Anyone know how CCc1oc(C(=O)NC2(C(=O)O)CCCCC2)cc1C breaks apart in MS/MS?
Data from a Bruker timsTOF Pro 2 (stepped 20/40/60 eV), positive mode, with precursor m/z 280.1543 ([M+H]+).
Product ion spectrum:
strong (above 30% of base peak): 137.0608 [C8H9O2+] 234.1496 [C14H20NO2+]
medium (5-30%): 98.0973 [C6H12N+]
weak (below 5%): 79.0551 [C6H7+] 81.0707 [C6H9+] 280.1556 [C15H22NO4+]
Ion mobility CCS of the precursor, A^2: 164.2
